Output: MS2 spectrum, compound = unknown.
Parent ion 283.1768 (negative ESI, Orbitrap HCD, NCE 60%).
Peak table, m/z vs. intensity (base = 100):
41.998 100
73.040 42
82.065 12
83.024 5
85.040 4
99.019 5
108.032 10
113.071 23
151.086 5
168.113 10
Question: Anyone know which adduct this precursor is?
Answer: [M-H]-
Question: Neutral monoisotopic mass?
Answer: 284.1848
Question: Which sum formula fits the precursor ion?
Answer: C13H23N4O3-
Question: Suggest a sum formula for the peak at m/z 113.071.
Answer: C5H9N2O-
Question: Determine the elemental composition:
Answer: C13H24N4O3
Question: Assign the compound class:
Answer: Amino acids, peptides, and analogues
Question: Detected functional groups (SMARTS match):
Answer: amide, secondary amine, pyrrolidine
Question: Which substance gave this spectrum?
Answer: Melanostatin
Question: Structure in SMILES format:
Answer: CC(C)CC(NC(=O)C1CCCN1)C(=O)NCC(N)=O
Question: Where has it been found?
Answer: Streptomyces clavifer
